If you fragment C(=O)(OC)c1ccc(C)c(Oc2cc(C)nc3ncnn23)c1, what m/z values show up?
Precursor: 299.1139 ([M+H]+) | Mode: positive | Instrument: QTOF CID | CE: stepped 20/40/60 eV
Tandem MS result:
89.0397	6
91.0555	5
109.0519	7
121.0657	6
151.0623	4
257.1045	21
267.0886	8
299.1156	100
